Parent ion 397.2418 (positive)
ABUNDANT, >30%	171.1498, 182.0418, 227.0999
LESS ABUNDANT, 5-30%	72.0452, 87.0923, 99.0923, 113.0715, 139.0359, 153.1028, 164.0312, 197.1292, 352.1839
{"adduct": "[M+H]+", "candidate_formulas": "C19H37FO5S (-0.1 ppm), C24H38Cl2 (-1.3 ppm), C20H30F2N4O2 (+2.1 ppm), C21H39Cl2FO (-4.2 ppm); 54 CHNOPSFCl formulas within 10 ppm", "formula": "C20H30F2N4O2", "fragments": "227.0999 C11H13F2N2O+; 182.0418 C9H6F2NO+; 171.1498 C9H19N2O+", "rdbe": "7", "smiles": "CN(C)C(CNC(=O)N1CCN(C2CCOCC2)CC1)c1c(F)cccc1F", "name": "N-[2-(2,6-difluorophenyl)-2-(dimethylamino)ethyl]-4-(oxan-4-yl)piperazine-1-carboxamide", "instrument": "Bruker timsTOF Pro 2", "collision_energy": "40 eV", "ccs": "202.3"}
